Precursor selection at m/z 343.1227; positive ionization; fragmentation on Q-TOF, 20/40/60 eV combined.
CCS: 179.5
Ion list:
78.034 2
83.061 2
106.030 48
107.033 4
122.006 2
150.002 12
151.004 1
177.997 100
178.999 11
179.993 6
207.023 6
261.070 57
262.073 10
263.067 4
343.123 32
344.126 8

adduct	[M+H]+
formula	C17H18N4O2S
smiles	Cc1nccn1C1CCCN(C(=O)c2csc(-c3ccco3)n2)C1
name	1-[2-(furan-2-yl)-1,3-thiazole-4-carbonyl]-3-(2-methyl-1H-imidazol-1-yl)piperidine
